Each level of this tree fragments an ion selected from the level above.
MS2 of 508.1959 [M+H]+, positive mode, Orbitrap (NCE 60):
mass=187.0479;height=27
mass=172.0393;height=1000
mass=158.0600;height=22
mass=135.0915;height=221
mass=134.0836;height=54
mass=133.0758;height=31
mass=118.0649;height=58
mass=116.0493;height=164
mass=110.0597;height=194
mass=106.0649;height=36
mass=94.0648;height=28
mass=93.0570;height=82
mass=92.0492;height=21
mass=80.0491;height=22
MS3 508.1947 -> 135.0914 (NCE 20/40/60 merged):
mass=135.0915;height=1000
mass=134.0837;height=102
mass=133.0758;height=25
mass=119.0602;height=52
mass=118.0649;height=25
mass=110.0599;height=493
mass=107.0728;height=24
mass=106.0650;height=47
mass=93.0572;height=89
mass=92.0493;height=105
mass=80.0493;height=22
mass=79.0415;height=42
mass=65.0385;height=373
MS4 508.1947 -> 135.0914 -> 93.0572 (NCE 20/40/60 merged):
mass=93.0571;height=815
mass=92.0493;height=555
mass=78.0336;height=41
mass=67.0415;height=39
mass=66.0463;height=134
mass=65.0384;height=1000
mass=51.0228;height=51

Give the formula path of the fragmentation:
C27H25F3N5O2+ -(C19H14F3N3O2)-> C8H11N2+ -(C2H4N)-> C6H7N+
- Elemental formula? C27H24F3N5O2
- What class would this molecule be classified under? Benzene and substituted derivatives / Anilides
- Predicted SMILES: C1CN(c2ccc(C(F)(F)F)cc2NC(=O)c2ccc(-c3ccncc3)o2)CCN1Cc1ccccn1
- Annotated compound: SPHINX31
